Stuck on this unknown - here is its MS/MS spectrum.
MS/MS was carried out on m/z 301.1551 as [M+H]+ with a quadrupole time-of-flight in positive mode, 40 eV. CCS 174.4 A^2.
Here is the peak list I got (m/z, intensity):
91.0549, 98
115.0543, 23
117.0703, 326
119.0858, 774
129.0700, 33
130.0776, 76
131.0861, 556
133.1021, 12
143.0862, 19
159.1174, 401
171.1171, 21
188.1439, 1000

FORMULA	C17H20N2O3
SMILES	CCc1ccc(C2CCN(Cc3nc(C(=O)O)co3)C2)cc1
